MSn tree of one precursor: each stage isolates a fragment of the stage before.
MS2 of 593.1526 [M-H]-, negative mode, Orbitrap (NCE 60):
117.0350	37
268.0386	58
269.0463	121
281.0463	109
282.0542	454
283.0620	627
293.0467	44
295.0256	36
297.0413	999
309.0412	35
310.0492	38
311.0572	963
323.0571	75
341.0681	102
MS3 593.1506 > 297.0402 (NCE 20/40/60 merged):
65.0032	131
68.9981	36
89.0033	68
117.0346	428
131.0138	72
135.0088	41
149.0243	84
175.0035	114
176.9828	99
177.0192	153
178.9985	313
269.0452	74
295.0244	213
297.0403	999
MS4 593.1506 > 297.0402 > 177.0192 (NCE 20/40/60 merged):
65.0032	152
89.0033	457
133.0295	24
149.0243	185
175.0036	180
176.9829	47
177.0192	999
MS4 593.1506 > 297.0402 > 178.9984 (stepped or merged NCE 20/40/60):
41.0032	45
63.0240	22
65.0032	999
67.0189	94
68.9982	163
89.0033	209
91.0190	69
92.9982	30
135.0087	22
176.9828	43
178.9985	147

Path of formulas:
C27H29O15- -(C11H20O9)-> C16H9O6-
Q: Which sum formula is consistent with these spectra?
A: C27H30O15
Q: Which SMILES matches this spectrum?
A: O=c1cc(-c2ccc(O)cc2)oc2cc(OC3OC(CO)C(O)C(O)C3O)c(C3OC(CO)C(O)C(O)C3O)c(O)c12
Q: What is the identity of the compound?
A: Saponarin
Q: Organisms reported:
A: Plagiomnium cuspidatum, Hordeum vulgare and 2 more
